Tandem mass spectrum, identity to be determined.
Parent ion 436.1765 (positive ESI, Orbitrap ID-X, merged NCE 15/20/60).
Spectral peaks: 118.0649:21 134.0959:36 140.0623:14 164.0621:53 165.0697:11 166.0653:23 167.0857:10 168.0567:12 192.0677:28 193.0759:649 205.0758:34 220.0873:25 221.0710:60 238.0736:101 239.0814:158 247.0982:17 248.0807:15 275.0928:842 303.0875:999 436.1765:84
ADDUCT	[M+H]+
FORMULA	C26H21N5O2
SMILES	n1cn2nc(-c3cccc4ccccc34)cc2c(=O)n1CC(=O)N1CCCc2ccccc21
